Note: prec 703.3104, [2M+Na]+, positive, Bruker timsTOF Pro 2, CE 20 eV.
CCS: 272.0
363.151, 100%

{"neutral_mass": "340.1609", "formula": "C20H24N2OS"}
